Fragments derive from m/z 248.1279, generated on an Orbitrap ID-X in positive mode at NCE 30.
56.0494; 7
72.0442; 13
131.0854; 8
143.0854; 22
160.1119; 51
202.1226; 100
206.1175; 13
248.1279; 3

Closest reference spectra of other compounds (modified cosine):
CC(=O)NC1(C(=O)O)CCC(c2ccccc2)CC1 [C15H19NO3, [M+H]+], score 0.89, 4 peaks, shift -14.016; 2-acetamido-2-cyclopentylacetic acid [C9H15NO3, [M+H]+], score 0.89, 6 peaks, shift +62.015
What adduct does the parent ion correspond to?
[M+H]+
Enter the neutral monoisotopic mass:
247.1208
Molecular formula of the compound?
C14H17NO3
Identify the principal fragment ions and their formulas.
206.1175 C12H16NO2+; 202.1226 C13H16NO+; 160.1119 C11H14N+; 143.0854 C11H11+; 72.0442 C3H6NO+
What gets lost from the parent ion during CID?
C2H2O (ketene) to 206.1175; CH2O2 (formic acid (or H2O + CO)) to 202.1226
Any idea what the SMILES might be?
CC(=O)N1CCC(C(=O)O)(c2ccccc2)CC1
